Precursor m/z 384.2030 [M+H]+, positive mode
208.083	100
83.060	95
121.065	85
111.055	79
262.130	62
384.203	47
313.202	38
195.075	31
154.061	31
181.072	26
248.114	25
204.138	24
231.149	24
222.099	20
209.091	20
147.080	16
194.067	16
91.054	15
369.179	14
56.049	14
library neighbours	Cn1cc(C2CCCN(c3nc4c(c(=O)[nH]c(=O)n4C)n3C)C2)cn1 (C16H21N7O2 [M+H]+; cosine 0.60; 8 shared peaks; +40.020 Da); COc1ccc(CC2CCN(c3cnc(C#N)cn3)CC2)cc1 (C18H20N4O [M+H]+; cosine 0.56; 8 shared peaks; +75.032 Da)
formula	C20H25N5O3
precursor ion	C20H26N5O3+
diagnostic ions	91.054 = benzyl/tropylium
groups	methoxy; benzene ring; piperidine; imidazole; pyrimidine
smiles	[nH]1c(=O)c2c(nc(N3CCC(Cc4ccccc4OC)CC3)n2C)n(C)c1=O
name	8-{4-[(2-methoxyphenyl)methyl]piperidin-1-yl}-3,7-dimethyl-2,3,6,7-tetrahydro-1H-purine-2,6-dione
instrument	Orbitrap ID-X
collision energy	NCE 45%
